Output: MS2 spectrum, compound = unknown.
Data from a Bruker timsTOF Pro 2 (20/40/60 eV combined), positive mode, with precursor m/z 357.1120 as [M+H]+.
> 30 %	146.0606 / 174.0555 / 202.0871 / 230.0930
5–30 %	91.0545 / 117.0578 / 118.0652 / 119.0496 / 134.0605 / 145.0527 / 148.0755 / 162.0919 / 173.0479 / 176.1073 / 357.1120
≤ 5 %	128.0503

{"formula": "C18H17ClN4O2", "smiles": "CCOc1ccc(-n2nnc(C(=O)Nc3ccccc3Cl)c2C)cc1"}
